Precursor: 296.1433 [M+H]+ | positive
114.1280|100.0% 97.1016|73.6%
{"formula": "C14H21N3O2S", "rdbe": "6", "groups": "primary amine; nitrile; sulfonamide; benzene ring", "smiles": "CC(C)CC(C)(CN)NS(=O)(=O)c1ccc(C#N)cc1", "instrument": "Bruker timsTOF Pro 2", "collision_energy": "20/40/60 eV combined", "ccs": "175.1"}
